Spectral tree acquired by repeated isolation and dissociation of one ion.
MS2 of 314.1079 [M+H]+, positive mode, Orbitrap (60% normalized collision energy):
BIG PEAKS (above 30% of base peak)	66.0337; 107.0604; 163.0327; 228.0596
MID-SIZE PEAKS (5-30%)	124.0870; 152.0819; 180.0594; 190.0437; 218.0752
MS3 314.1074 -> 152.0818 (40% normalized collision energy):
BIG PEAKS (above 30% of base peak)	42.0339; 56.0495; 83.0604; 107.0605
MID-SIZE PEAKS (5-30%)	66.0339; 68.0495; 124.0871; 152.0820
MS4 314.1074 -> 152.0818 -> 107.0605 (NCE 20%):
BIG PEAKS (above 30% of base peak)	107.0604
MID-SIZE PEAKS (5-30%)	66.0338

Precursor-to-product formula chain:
C15H16N5OS+ -(C8H6N2S)-> C7H10N3O+ -(CH3NO)-> C6H7N2+
formula	C15H15N5OS
smiles	Cc1nc2c(c(=O)[nH]1)CN(c1ncnc3sc(C)c(C)c13)C2
